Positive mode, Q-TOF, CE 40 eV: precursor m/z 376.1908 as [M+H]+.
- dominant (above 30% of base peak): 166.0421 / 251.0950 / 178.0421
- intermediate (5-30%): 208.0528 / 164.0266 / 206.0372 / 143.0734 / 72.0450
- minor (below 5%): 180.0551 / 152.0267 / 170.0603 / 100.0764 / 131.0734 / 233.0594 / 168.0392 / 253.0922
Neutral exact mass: 375.1826
Which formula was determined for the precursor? C19H27ClN5O+
Top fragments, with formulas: 251.0950 C13H16ClN2O+; 208.0528 C11H11ClNO+; 206.0372 C11H9ClNO+; 178.0421 C10H9ClN+; 166.0421 C9H9ClN+; 164.0266 C9H7ClN+; 143.0734 C10H9N+; 72.0450 C3H6NO+
State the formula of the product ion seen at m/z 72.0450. C3H6NO+
If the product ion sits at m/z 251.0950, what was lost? C6H11N3
Which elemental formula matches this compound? C19H26ClN5O
How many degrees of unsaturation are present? 9
Present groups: amide, aniline nitrogen, benzene ring, aryl chloride
Best-matching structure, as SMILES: CN(C)C(=O)CC1CN(Cc2ncnn2CC(C)C)c2ccc(Cl)cc21
